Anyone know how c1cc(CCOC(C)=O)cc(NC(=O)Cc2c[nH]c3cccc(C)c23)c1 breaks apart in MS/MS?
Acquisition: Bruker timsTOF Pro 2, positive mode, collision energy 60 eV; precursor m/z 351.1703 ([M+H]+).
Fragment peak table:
144.082, 100; 143.074, 13; 115.055, 10; 120.082, 5; 117.071, 5; 142.066, 5; 91.055, 5; 128.050, 4
